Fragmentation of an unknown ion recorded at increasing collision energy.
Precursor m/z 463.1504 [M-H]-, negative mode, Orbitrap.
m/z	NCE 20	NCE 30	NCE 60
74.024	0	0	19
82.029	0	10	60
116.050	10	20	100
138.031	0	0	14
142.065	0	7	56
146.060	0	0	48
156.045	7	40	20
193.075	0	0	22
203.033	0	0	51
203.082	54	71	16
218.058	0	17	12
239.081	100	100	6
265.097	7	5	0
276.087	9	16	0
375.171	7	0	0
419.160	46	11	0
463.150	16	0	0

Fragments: 419.160 C24H23N2O5-, 276.087 C14H14NO5-, 218.058 C12H10O4-, 203.082 C11H11N2O2-, 203.033 C11H7O4-, 193.075 C13H9N2-, 142.065 C10H8N-, 116.050 C8H6N-
Formula: C25H24N2O7
Name: EiM07-20344
Smiles: C(=O)(Cc1c(C)c2c(OC)cc(OC)cc2oc1=O)NC(Cc1c[nH]c2ccccc12)C(=O)O
